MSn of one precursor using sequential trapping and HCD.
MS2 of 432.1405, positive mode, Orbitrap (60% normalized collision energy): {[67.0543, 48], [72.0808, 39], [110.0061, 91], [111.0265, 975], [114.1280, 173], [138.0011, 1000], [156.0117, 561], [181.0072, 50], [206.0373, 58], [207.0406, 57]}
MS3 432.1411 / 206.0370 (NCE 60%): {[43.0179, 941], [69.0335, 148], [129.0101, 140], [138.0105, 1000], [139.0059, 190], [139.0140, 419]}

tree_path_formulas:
C21H26N3O3S2+, minus C12H18O2S gives C9H8N3OS+
ADDUCT	[M]+
FORMULA	C21H26N3O3S2+
SMILES	CCC1CCCCN1C(=O)C[N+]1=C2C=CSC2C(=O)N(CCc2cccs2)C1=O
